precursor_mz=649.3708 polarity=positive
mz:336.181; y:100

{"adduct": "[2M+Na]+", "formula": "C17H23N5O", "rdbe": "9", "instrument": "Bruker timsTOF Pro 2", "collision_energy": "60 eV", "ccs": "245.2"}
